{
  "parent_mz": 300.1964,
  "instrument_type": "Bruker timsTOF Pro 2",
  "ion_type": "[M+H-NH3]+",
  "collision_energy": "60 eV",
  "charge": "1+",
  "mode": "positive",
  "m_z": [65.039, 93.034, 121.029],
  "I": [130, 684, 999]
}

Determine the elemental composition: C19H28N2O2
Assigned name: N-(2-amino-2-cyclopropylethyl)-4-(cyclohexylmethoxy)benzamide
Q: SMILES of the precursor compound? c1cc(OCC2CCCCC2)ccc1C(=O)NCC(N)C1CC1
